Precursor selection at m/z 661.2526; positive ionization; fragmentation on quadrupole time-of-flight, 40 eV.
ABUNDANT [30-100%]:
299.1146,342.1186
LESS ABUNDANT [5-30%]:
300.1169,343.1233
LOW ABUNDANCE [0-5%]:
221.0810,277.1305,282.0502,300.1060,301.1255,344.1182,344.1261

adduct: [2M+Na]+
formula: C14H17F4N3O
precursor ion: C28H34F8N6NaO2+
fragments: 299.1146 C13H16F4N2Na+
groups: tertiary amine, urea, benzene ring, trifluoromethyl, aryl fluoride
smiles: NC(=O)N1CCCN(Cc2ccc(F)cc2C(F)(F)F)CC1
